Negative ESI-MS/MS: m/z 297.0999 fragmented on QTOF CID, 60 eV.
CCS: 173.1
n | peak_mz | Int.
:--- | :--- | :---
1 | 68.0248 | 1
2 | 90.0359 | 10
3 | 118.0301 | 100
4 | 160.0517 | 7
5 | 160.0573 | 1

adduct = [M-H]-
neutral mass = 298.1066
candidate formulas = C15H14N4O3 (+2.0 ppm), C13H11FN8 (-6.4 ppm), C15H17ClF2N2 (+7.9 ppm), C11H20ClFN2O4 (-8.0 ppm), C8H19N4O6P (+9.9 ppm); 37 CHNOPSFCl formulas within 10 ppm
formula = C15H14N4O3
fragments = 160.0517 C8H6N3O-, 118.0301 C7H4NO-, 90.0359 C6H4N-
smiles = O=C(COc1ccccc1-c1nnc[nH]1)NCc1ccco1
